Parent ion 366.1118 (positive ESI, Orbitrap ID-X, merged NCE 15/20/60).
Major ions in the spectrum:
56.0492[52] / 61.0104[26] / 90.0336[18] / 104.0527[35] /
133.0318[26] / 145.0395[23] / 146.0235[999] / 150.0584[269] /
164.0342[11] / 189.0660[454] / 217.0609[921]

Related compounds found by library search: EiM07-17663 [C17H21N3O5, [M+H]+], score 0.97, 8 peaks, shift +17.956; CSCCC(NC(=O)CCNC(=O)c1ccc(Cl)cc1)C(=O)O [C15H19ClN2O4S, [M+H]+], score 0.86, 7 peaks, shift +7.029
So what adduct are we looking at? [M+H]+
Formula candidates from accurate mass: C16H19N3O5S (0.0 ppm), C10H18F3N3O8 (-0.2 ppm), C17H21ClN3O2P (-4.0 ppm), C14H24NO6PS (-4.6 ppm); 58 CHNOPSFCl formulas within 5 ppm
What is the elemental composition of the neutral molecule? C16H19N3O5S
Fragment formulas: 217.0609 C11H9N2O3+; 189.0660 C10H9N2O2+; 150.0584 C5H12NO2S+; 146.0235 C8H4NO2+; 104.0527 C4H10NS+; 56.0492 C3H6N+
Hydrogen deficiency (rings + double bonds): 9
Chemical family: Organic acids and derivatives / Carboxylic acids and derivatives
SMILES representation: CSCCC(NC(=O)C(C)n1c(=O)[nH]c2ccccc2c1=O)C(=O)O
Common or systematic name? EiM07-17664
